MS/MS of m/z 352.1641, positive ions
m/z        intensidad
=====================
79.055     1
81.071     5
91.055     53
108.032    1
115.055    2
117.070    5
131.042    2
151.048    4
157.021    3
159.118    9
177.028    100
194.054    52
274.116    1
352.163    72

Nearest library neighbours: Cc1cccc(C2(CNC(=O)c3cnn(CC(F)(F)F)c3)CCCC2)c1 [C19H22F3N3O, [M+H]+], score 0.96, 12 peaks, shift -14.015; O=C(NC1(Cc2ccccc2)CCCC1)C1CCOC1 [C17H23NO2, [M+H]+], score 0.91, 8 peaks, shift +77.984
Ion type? [M+H]+
Molecular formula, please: C18H20F3N3O
Main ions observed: 194.054 C6H7F3N3O+, 177.028 C6H4F3N2O+, 151.048 C5H6F3N2+, 117.070 C9H9+, 91.055 C7H7+, 81.071 C6H9+
Structure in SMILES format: O=C(NCC1(c2ccccc2)CCCC1)c1cnn(CC(F)(F)F)c1
Instrument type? Bruker timsTOF Pro 2
Which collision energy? 20/40/60 eV combined
Collision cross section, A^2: 178.3
